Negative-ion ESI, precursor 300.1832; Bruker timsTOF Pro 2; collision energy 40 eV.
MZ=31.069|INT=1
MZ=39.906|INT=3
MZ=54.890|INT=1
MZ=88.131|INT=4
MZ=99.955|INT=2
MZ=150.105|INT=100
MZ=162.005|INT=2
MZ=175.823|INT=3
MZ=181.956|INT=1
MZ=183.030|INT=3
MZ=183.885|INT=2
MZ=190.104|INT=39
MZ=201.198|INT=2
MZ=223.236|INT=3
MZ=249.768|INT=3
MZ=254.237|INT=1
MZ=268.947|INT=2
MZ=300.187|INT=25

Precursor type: [M-H]-
Assigned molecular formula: C16H23N5O
Which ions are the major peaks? 150.105 C8H12N3-
Double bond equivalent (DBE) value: 8
Output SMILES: Cn1nccc1C1OCCC1Nc1cc(C(C)(C)C)ncn1
Give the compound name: 6-tert-butyl-N-[(2S,3S)-2-(1-methyl-1H-pyrazol-5-yl)oxolan-3-yl]pyrimidin-4-amine
